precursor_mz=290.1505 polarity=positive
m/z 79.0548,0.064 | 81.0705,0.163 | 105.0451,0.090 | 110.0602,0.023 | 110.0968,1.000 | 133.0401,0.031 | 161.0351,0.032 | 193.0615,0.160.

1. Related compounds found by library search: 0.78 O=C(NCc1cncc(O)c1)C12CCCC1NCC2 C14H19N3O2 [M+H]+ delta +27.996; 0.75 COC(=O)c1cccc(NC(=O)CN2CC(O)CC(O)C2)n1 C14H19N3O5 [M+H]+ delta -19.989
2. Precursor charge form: [M+H]+
3. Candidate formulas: C7H21ClFN7O2 (+1.0 ppm), C15H19N3O3 (+2.0 ppm), C10H20ClN7O (+5.0 ppm), C15H22ClF2N (+8.1 ppm); 19 CHNOPSFCl formulas within 10 ppm
4. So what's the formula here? C15H19N3O3
5. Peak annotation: 193.0615 C9H9N2O3+; 110.0968 C7H12N+; 81.0705 C6H9+
6. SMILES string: N(C(=O)CN1CC2CCC2C1)c1cccc(C(=O)OC)n1
7. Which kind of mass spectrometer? Bruker timsTOF Pro 2
8. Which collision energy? 40 eV
9. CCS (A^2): 161.8
